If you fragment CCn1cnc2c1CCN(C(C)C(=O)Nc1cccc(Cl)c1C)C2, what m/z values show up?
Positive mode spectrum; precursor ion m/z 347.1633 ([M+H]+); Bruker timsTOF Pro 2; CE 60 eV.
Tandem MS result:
-----
68.0504 (I=5) <C4H6N+>
91.0549 (I=3) <C7H7+>
94.0532 (I=12) <C5H6N2+>
95.0609 (I=100) <C5H7N2+>
118.0658 (I=3) <C8H8N+>
119.0734 (I=3) <C8H9N+>
123.0921 (I=79) <C7H11N2+>
125.0156 (I=8) <C7H6Cl+>
154.0423 (I=61) <C8H9ClN+>
-----
Collision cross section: 182.2
